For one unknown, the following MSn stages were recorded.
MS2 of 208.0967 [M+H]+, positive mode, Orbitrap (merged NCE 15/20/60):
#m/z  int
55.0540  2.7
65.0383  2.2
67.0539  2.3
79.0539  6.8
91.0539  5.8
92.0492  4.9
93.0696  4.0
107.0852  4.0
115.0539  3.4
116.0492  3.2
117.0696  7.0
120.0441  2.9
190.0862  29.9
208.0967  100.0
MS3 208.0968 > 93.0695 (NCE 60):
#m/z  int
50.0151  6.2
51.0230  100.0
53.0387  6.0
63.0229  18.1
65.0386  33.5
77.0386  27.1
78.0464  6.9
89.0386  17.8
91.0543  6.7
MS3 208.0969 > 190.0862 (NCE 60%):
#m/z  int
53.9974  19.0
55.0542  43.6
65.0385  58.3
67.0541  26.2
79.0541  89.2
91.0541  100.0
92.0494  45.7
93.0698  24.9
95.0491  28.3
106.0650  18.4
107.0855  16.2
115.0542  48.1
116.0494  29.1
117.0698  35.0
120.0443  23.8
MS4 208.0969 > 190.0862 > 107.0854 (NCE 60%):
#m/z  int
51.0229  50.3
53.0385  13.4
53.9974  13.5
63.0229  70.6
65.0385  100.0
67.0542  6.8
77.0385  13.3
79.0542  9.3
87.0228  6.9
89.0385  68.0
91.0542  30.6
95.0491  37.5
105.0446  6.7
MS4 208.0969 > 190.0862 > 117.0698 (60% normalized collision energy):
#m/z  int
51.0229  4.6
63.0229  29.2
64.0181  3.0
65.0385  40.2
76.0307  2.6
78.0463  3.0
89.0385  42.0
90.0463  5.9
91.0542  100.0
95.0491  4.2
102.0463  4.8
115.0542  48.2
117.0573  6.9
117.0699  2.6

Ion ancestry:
C11H14NO3+ -(H2O)-> C11H12NO2+
1. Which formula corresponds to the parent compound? C11H13NO3
2. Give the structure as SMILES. O=C(O)c1cc2c([nH]c1=O)CCCCC2
